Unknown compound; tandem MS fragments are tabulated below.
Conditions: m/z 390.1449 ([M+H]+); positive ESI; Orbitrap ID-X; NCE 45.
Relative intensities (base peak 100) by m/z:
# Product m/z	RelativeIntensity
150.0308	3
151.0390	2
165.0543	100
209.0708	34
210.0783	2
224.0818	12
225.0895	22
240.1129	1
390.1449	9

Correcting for [M+H]+, the parent compound comes out at 390.1449 - 1.0073 = 389.1376 Da.
At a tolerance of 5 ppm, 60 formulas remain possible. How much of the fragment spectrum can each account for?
C22H19N3O4 +0.2 ppm, 100%
C12H17F2N9O4 +1.2 ppm, 100%
C17H20ClN7O2 +2.4 ppm, 100%
C19H20FN3O5 -2.8 ppm, 100%
C16H20N7O3P +2.8 ppm, 100%
Tie-break: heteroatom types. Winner C22H19N3O4 (+0.2 ppm, RDBE 15); runner-up C12H17F2N9O4 needs more element kinds.
Fragments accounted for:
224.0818 C13H10N3O+, loss of C9H10O3
209.0708 C13H9N2O+, loss of C9H11NO3
165.0543 C9H9O3+, loss of C13H11N3O
It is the C22H19N3O4 compound drawn as COc1cccc(OC)c1C(=O)NCc1ccc(-c2nc3ncccc3o2)cc1.
